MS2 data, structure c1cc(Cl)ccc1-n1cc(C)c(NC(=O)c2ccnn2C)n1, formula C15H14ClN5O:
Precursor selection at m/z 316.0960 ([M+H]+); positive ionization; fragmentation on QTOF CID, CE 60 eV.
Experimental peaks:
{"mz_values": [189.0222, 180.0568, 164.0272, 155.0610, 152.0163, 138.0115, 130.0657, 128.0500, 111.0005, 109.0405, 83.0614], "intensity_values": [181, 236, 213, 999, 167, 176, 291, 182, 831, 955, 173]}
